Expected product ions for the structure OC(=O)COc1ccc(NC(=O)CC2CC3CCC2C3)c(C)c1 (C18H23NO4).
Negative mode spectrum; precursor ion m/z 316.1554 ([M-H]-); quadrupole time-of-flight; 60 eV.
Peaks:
peak,mz,Relative,ion
1,106.030,0.03,
2,106.066,0.02,C7H8N-
3,107.038,0.12,
4,107.050,0.07,C7H7O-
5,120.045,0.04,C7H6NO-
6,121.053,1.00,C7H7NO-
7,132.045,0.05,C8H6NO-
8,134.024,0.52,C7H4NO2-
9,144.045,0.04,C9H6NO-
10,145.052,0.03,
11,148.040,0.10,C8H6NO2-
12,152.108,0.04,C9H14NO-
13,240.139,0.05,C16H18NO-
14,243.127,0.07,C15H17NO2-
15,258.152,0.37,C16H20NO2-
